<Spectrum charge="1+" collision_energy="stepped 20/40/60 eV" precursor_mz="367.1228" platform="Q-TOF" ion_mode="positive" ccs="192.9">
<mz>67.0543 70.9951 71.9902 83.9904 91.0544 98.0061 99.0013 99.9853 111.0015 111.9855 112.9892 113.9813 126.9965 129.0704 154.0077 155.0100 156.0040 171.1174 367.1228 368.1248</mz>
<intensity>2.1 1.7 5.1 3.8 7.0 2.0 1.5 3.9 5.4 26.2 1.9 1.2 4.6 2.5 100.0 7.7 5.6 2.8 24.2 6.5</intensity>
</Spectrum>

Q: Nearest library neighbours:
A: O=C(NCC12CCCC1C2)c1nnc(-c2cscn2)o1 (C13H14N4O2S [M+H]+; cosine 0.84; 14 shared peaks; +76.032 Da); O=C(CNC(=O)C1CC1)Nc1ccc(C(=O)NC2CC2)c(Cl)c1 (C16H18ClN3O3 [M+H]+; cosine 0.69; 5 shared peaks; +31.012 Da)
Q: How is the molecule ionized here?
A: [M+H]+
Q: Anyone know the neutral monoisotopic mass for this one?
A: 366.1150
Q: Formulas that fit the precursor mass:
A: C19H15F5N2 (0.0 ppm), C19H18N4O2S (+1.3 ppm), C15H26O6S2 (-4.3 ppm), C15H20F2O8 (+7.9 ppm); 124 CHNOPSFCl formulas within 10 ppm
Q: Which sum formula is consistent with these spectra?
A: C19H18N4O2S
Q: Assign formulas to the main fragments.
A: 154.0077 C5H4N3OS+; 91.0544 C7H7+; 83.9904 C3H2NS+
Q: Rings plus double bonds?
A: 13
Q: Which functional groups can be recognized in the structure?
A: amide, benzene ring, thiazole
Q: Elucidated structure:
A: C1C2CC(c3ccccc3)C1CC2NC(=O)c1nnc(-c2cscn2)o1
Q: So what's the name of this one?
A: rac-N-[(1R,2R,4R,5R)-5-phenylbicyclo[2.2.1]heptan-2-yl]-5-(1,3-thiazol-4-yl)-1,3,4-oxadiazole-2-carboxamide
